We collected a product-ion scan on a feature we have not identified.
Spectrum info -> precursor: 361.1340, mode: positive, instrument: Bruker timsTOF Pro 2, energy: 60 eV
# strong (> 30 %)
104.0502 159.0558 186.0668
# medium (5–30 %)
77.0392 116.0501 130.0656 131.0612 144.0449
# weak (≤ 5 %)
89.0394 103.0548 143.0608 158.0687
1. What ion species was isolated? [M+H]+
2. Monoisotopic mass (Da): 360.1256
3. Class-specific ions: 77.0392 = phenyl
4. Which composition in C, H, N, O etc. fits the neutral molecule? C17H20N4O3S
5. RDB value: 10
6. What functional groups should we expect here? amide, benzene ring
7. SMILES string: Cc1ccc(-n2cnnc2)c(C(=O)N2CCC3CCC(C2)S3(=O)=O)c1
